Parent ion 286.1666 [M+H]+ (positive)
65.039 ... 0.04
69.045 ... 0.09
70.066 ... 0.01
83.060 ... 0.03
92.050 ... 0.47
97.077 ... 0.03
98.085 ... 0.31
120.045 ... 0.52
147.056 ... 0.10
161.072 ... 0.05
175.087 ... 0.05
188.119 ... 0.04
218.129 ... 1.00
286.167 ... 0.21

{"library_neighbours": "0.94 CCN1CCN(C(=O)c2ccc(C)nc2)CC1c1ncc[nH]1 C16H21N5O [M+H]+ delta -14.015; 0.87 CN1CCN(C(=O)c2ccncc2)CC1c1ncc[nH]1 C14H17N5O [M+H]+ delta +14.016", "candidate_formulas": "C15H19N5O (+1.3 ppm), C13H24N3O2P (-4.5 ppm), C10H19F4N5 (+5.8 ppm), C9H24ClN5O3 (+9.0 ppm); 15 CHNOPSFCl formulas within 10 ppm", "formula": "C15H19N5O", "precursor_ion": "C15H20N5O+", "groups": "amide, tertiary amine, pyridine, piperazine, imidazole", "smiles": "Cc1ccc(C(=O)N2CCN(C)C(c3ncc[nH]3)C2)cn1", "instrument": "Bruker timsTOF Pro 2", "collision_energy": "stepped 20/40/60 eV", "ccs": "166.4"}
